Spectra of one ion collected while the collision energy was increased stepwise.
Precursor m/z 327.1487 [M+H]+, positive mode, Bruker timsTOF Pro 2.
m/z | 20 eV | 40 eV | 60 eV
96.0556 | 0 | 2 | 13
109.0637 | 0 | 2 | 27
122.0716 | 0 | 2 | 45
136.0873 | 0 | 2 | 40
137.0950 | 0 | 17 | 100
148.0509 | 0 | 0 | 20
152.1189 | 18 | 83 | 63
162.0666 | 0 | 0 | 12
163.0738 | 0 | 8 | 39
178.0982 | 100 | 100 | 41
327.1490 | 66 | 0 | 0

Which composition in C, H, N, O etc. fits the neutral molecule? C14H22N4O3S
Propose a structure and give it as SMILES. C1C(C)(NC(=O)Nc2ccc(C(C)(C)C)nn2)CCS1(=O)=O
